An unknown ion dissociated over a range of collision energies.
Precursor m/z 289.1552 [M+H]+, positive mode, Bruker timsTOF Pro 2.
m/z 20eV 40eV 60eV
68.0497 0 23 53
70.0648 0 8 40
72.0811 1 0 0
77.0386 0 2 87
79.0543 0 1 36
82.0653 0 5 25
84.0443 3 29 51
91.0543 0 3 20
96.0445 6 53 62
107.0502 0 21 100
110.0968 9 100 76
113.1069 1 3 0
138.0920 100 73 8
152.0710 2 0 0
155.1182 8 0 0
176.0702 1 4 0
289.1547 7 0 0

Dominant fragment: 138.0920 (C8H12NO+) at low energy, 107.0502 (C7H7O+) at high energy.
FRAGMENTS	138.0920 C8H12NO+, 110.0968 C7H12N+, 107.0502 C7H7O+, 96.0445 C5H6NO+, 91.0543 C7H7+, 84.0443 C4H6NO+, 82.0653 C5H8N+, 79.0543 C6H7+
FORMULA	C16H20N2O3
NAME	2-(2-hydroxyphenyl)-N-[1-(2-methylcyclopropyl)-5-oxopyrrolidin-3-yl]acetamide
SMILES	C1(C)CC1N1CC(NC(=O)Cc2ccccc2O)CC1=O
